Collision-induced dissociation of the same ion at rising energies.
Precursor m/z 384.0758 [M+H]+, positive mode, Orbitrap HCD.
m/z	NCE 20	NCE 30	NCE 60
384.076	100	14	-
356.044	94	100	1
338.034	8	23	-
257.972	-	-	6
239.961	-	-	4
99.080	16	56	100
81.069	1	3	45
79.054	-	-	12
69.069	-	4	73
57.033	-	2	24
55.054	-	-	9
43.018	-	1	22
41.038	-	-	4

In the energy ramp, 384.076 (C18H20Cl2NO4+) starts as the base peak and 99.080 (C6H11O+) ends as it.
Fragments: 356.044 C16H16Cl2NO4+; 338.034 C16H14Cl2NO3+; 99.080 C6H11O+; 81.069 C6H9+; 79.054 C6H7+; 69.069 C5H9+; 57.033 C3H5O+; 43.018 C2H3O+
Formula: C18H19Cl2NO4
Smiles: CCOC(=O)c1cn(CC2CCOCC2)c2cc(Cl)cc(Cl)c2c1=O
